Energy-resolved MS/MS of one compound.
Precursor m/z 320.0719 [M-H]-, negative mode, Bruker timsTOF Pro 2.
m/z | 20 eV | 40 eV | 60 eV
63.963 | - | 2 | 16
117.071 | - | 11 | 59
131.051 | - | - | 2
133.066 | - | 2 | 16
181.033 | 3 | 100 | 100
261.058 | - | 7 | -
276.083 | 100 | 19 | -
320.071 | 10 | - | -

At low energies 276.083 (C13H14N3O2S-) dominates the spectrum; 181.033 (C9H9O2S-) does so at high energies.
1. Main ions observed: 276.083 C13H14N3O2S-; 181.033 C9H9O2S-; 117.071 C9H9-; 63.963 O2S-
2. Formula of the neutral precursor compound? C14H15N3O4S
3. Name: 4-(2,3-dihydro-1H-indene-5-sulfonamido)-1-methyl-1H-pyrazole-5-carboxylic acid
4. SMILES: Cn1ncc(NS(=O)(=O)c2ccc3c(c2)CCC3)c1C(=O)O
